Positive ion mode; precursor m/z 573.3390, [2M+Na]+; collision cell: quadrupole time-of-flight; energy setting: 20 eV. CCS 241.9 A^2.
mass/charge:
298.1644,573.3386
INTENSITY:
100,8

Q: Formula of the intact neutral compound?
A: C14H21N5O
Q: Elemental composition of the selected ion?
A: C28H42N10NaO2+
Q: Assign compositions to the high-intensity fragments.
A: 298.1644 C14H21N5NaO+
